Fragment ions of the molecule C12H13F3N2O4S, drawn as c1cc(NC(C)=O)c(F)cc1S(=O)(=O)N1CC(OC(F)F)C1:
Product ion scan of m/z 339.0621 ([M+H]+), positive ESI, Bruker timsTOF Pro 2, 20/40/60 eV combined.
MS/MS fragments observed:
DOMINANT (> 30 %): [216.0134, 126.0353, 110.0406, 174.0024]
INTERMEDIATE (5–30 %): [83.0298, 90.0344, 152.0509, 339.0632, 111.0246, 98.0406]
MINOR (≤ 5 %): [271.0552, 124.0563]
Ion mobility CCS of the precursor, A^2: 173.4
